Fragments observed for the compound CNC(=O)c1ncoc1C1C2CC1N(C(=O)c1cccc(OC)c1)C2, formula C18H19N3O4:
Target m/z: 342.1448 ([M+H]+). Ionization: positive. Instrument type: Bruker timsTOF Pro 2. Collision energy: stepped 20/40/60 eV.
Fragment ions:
- 342.146	170
- 165.067	83
- 151.088	43
- 135.045	1000
- 134.024	30
- 107.050	281
- 92.026	111
- 77.039	167
